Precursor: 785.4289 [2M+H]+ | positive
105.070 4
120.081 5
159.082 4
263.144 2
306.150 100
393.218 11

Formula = C24H28N2O3
Smiles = Cc1ccc2c(CC(=O)NCc3ccc(CN4CCOCC4)cc3)coc2c1C
Instrument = Bruker timsTOF Pro 2
Collision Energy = 60 eV
Ccs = 274.0
